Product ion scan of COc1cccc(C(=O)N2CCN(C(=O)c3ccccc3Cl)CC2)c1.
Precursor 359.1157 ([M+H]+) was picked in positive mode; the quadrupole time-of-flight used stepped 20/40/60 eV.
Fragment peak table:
75.0231 21 C6H3+
77.0388 156 C6H5+
92.0262 83
107.0499 248 C7H7O+
111.0004 145 C6H4Cl+
135.0448 999 C8H7O2+
138.9953 307 C7H4ClO+
359.1160 87 C19H20ClN2O3+
